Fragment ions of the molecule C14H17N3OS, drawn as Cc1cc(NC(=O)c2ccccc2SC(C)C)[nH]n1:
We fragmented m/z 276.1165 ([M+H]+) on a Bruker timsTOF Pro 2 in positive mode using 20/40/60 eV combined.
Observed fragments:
[179.053 308] [161.043 1000] [137.006 309] [135.027 88] [128.063 188] [117.070 33]
[109.011 227]
